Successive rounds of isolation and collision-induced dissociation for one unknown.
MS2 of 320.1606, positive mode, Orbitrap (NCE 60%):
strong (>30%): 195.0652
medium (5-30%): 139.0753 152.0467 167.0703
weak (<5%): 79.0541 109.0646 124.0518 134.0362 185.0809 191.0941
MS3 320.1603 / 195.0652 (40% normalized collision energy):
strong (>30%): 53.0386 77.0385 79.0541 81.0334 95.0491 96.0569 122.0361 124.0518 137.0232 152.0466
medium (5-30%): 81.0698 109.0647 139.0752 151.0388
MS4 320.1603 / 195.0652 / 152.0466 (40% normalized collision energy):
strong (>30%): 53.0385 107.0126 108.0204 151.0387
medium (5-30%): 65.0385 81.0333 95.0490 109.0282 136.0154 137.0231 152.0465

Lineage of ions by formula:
C16H22N3O4+, minus C6H11N3 gives C10H11O4+, minus C2H3O gives C8H8O3+
{"adduct": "[M+H]+", "formula": "C16H21N3O4", "smiles": "COc1cc(C(=O)NCCCn2ccnc2)cc(OC)c1OC"}
